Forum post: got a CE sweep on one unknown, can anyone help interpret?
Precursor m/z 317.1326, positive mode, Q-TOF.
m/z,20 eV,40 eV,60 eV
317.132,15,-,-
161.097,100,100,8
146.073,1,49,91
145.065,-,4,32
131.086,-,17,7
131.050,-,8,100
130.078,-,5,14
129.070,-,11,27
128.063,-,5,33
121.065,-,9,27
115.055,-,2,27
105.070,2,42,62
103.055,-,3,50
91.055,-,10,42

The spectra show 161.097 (C11H13O+) as the strongest signal at low energy, with 131.050 (C9H7O+) taking its place at high energy.
Ionization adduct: [M+H]+
List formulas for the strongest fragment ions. 161.097 C11H13O+, 146.073 C10H10O+, 145.065 C10H9O+, 131.086 C10H11+, 131.050 C9H7O+, 130.078 C10H10+, 129.070 C10H9+, 128.063 C10H8+
Neutral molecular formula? C17H20N2O2S
What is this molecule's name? 1-(3-methoxy-4-methylphenyl)-N-methyl-N-[(1,3-thiazol-4-yl)methyl]cyclopropane-1-carboxamide
Inferred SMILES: COc1cc(C2(C(=O)N(C)Cc3cscn3)CC2)ccc1C
